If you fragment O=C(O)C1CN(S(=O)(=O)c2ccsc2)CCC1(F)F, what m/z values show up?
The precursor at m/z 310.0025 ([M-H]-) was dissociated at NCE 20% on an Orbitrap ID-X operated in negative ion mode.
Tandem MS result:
|m/z|Int.|ion|
|---|---|---|
|246.0066|100|C9H9FNO2S2-|
|266.0128|95|C9H10F2NO2S2-|
|226.0003|33|C9H8NO2S2-|
|310.0029|5|C10H10F2NO4S2-|
|146.9583|5|C4H3O2S2-|
|62.9886|4||
